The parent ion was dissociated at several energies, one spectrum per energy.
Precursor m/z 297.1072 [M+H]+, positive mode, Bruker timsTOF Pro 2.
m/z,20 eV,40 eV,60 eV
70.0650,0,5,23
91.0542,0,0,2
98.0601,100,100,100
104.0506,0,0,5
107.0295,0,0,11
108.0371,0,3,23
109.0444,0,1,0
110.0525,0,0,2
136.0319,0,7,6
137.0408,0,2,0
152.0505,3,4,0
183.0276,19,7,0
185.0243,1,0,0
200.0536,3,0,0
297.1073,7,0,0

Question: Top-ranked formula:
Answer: C14H17FN2O2S
Question: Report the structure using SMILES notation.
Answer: CSCc1cc(C(=O)NC2CC(=O)N(C)C2)ccc1F
